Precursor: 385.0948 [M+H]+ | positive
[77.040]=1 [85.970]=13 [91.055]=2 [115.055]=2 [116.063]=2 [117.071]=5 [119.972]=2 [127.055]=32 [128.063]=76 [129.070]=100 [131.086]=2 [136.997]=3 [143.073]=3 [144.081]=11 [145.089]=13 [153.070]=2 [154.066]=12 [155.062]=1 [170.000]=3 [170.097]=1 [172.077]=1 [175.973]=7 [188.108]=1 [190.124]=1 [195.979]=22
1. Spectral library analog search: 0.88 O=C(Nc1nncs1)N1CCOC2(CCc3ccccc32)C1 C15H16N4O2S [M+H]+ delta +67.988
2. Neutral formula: C16H15F3N4O2S
3. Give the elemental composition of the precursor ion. C16H16F3N4O2S+
4. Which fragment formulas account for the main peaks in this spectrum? 195.979 C4HF3N3OS+; 175.973 C4F2N3OS+; 154.066 C11H8N+; 144.081 C10H10N+; 136.997 C3H3F2N2S+
5. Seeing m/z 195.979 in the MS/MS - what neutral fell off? C12H15NO
6. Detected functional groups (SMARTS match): urea, benzene ring, morpholine, trifluoromethyl
7. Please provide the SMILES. N1(C(=O)Nc2nnc(C(F)(F)F)s2)CCOC2(CCc3ccccc32)C1
8. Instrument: Bruker timsTOF Pro 2
9. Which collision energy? 60 eV
10. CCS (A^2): 182.9
